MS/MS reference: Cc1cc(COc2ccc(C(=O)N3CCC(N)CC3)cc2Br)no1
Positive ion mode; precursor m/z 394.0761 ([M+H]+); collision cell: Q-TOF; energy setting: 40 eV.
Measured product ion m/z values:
strong (>30%): 96.045 [C5H6NO+] 210.939 [C8H4BrO2+] 293.976 [C12H9BrNO3+]
medium (5-30%): 187.063 [C11H9NO2+] 214.050 [C12H8NO3+]
weak (<5%): 182.945 [C7H4BrO+]
